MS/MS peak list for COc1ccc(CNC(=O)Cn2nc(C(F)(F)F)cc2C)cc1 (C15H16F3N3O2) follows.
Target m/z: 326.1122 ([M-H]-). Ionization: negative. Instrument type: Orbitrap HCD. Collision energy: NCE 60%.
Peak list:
Intense (over 30%): m/z 68.996 / 143.043
Moderate (5 to 30%): m/z 123.036 / 149.033
Faint (up to 5%): m/z 76.019 / 103.030 / 161.033 / 163.049
